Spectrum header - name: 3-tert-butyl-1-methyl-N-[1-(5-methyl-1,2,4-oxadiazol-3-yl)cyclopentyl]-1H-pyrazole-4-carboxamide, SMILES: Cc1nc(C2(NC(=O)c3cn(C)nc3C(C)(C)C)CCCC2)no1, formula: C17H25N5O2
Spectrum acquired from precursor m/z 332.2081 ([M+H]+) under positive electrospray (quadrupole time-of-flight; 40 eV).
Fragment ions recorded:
Small peaks, 0-5% | 175.087 [C10H11N2O+]
Mid-size peaks, 5-30% | 83.061 [C4H7N2+] 84.082 [C5H10N+] 109.077 [C6H9N2+] 123.056 [C6H7N2O+] 123.092 [C7H11N2+] 126.067 [C5H8N3O+] 139.124 [C8H15N2+] 151.087 [C8H11N2O+] 182.130 [C9H16N3O+] 192.114 [C10H14N3O+] 332.209 [C17H26N5O2+]
Big peaks, 30-100% | 82.030 109.040 [C5H5N2O+] 165.103 [C9H13N2O+] 248.177 [C14H22N3O+]
CCS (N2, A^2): 188.8
